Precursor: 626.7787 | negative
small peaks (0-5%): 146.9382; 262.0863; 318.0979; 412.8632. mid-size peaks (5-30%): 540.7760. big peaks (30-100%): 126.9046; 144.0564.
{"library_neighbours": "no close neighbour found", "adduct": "[M-H]-", "formula": "C12H11I3N2O4", "precursor_ion": "C12H10I3N2O4-", "fragments": "540.7760 C9H8I3N2O-; 126.9046 I-", "class": "Benzenoids > Benzene and substituted derivatives > Benzoic acids and derivatives", "smiles": "CC(=O)Nc1c(I)c(C(=O)O)c(I)c(N(C)C(C)=O)c1I", "name": "Metrizoic acid", "instrument": "Orbitrap ID-X", "collision_energy": "NCE 20%"}
